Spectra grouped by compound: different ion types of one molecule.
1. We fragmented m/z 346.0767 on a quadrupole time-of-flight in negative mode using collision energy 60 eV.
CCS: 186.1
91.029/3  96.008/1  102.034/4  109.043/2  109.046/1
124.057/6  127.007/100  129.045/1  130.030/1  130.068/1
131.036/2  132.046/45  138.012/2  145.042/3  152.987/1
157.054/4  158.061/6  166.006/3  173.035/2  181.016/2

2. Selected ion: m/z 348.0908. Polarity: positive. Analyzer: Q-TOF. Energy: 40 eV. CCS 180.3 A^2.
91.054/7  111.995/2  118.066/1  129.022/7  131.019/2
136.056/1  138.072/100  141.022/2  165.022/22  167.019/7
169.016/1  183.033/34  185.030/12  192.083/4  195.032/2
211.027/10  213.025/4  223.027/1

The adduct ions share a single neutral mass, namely 347.0840 from 346.0767 as [M-H]-, 347.0835 from 348.0908 as [M+H]+.
formula	C17H15ClFN3O2
fragments	from the [M-H]- precursor, 158.061 C10H8NO-, 157.054 C7H10ClN2-, 127.007 C5H4ClN2-, 124.057 C7H7FN-, 102.034 C7H4N-
smiles	c1cc(Cl)cnc1NC(=O)C1CC(=O)N(c2ccc(C)cc2F)C1
